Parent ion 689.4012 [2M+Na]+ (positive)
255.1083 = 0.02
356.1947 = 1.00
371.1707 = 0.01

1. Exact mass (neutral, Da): 333.2052
2. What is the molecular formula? C18H27N3O3
3. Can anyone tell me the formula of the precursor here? C36H54N6NaO6+
4. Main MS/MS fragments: 356.1947 C18H27N3NaO3+
5. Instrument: Bruker timsTOF Pro 2
6. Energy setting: stepped 20/40/60 eV
7. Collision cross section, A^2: 249.8
